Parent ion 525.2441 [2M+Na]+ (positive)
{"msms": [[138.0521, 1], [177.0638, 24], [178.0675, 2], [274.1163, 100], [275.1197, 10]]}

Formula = C12H17N3O3
Precursor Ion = C24H34N6NaO6+
Fragments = 274.1163 C12H17N3NaO3+
Smiles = CCn1ccc(CC(=O)N2CCCC2C(=O)O)n1
Instrument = Bruker timsTOF Pro 2
Collision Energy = 20/40/60 eV combined
Ccs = 212.0
